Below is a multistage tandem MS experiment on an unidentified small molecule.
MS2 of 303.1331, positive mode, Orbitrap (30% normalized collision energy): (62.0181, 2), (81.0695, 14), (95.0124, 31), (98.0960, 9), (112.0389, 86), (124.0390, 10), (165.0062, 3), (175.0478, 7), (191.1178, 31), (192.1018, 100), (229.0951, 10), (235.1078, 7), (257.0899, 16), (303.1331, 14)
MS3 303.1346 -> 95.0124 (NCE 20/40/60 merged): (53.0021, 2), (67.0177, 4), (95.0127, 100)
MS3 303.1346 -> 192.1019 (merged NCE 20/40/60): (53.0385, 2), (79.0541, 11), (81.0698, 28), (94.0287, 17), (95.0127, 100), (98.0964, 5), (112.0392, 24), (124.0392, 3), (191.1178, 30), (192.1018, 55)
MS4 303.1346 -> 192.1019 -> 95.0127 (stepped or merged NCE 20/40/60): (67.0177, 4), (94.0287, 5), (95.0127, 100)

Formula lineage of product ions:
C16H19N2O4+ -(C11H16N2O2)-> C5H3O2+
C16H19N2O4+ -(C5H5NO2)-> C11H14NO2+ -(C6H11N)-> C5H3O2+
Adduct	[M+H]+
Formula	C16H18N2O4
Smiles	O=C(NC1CCCCC1NC(=O)c1ccco1)c1ccco1
